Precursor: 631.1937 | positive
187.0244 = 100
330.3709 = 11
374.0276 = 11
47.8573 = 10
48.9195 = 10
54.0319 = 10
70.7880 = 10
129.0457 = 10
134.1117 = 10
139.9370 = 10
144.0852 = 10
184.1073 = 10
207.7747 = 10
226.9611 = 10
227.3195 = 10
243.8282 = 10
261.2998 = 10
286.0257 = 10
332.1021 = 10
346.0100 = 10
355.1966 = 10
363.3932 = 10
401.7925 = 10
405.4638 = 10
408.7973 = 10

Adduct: [2M+H]+
Formula: C17H17NO3S
Fragments: 54.0319 C3H4N+
Rdbe: 10
Smiles: C(=O)(OC)C1CCCN1C(=O)c1cc(-c2ccccc2)cs1
Instrument: Bruker timsTOF Pro 2
Collision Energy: 60 eV
Ccs: 232.4
